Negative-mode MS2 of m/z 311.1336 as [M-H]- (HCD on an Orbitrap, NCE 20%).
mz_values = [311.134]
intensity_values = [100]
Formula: C17H20N4S
Smiles: Cc1cccc(NC2=NC(=S)N(CC#N)C23CCCCC3)c1
